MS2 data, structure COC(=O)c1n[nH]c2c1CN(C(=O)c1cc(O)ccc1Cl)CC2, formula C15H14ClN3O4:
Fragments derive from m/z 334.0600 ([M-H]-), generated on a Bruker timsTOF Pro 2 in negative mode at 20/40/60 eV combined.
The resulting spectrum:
         m/e       height   annotation
     126.996         0.10     C6H4ClO-
     136.028         0.12
     146.025         0.26     C8H4NO2-
     151.052         0.37    C7H7N2O2-
     184.017         0.15   C8H7ClNO2-
     210.056         0.03
     237.044         1.00
     266.057         0.10   C14H8N3O3-
     275.046         0.05
     290.071         0.81 C14H13ClN3O2-
     302.034         0.17 C14H9ClN3O3-
     334.061         0.81 C15H13ClN3O4-
Collision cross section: 172.2
